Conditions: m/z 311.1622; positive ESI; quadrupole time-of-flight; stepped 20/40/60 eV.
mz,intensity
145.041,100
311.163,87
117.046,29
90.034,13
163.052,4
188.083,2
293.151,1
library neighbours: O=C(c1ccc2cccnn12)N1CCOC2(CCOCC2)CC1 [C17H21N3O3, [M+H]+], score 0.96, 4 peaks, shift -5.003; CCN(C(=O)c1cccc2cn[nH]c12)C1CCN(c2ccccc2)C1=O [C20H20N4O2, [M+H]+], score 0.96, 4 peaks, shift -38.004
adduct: [M+H]+
formula: C16H18N6O
smiles: CC(C)c1nnc2n1CCN(C(=O)c1cn3ccccc3n1)C2
